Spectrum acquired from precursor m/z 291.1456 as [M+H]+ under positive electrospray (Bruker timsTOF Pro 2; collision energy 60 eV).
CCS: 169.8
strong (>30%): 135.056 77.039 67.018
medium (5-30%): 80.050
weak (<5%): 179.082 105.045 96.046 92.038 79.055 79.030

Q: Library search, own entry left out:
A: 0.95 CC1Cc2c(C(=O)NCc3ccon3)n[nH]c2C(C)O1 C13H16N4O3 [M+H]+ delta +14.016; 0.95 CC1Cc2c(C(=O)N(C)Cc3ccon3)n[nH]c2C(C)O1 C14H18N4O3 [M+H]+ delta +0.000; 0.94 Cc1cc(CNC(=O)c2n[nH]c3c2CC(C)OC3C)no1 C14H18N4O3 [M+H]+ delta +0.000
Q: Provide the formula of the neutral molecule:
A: C14H18N4O3
Q: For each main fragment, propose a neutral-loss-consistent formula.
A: 179.082 C9H11N2O2+; 135.056 C7H7N2O+; 80.050 C5H6N+; 67.018 C4H3O+
Q: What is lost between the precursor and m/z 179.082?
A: C5H8N2O
Q: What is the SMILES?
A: Cc1cc(CNC(=O)c2n[nH]c3c2CC(C)OC3C)on1
